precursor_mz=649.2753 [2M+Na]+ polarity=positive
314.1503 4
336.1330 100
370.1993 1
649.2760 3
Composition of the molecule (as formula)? C17H19N3O3. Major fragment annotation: 336.1330 C17H19N3NaO3+. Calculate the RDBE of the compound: 10. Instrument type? Bruker timsTOF Pro 2. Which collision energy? 20/40/60 eV combined. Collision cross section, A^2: 271.9.
